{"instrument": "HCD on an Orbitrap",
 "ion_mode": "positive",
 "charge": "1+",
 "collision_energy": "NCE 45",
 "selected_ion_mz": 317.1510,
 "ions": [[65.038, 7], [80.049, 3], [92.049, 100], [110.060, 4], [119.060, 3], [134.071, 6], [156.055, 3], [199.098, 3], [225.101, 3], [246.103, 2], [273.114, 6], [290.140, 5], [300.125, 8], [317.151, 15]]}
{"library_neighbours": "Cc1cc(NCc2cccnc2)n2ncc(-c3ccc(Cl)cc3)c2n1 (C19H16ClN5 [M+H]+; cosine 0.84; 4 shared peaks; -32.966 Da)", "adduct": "[M+H]+", "candidate_formulas": "C18H16N6 (+0.2 ppm), C11H22F2N2O6 (-2.7 ppm), C17H26ClFS (+3.0 ppm), C7H19ClF2N10 (-4.3 ppm), C17H20N2O4 (+4.5 ppm); 25 CHNOPSFCl formulas within 5 ppm", "formula": "C18H16N6", "fragments": "300.125 C18H14N5+, 92.049 C6H6N+", "smiles": "Cc1cccc(-n2ncc3c(NCc4cccnc4)ncnc32)c1"}
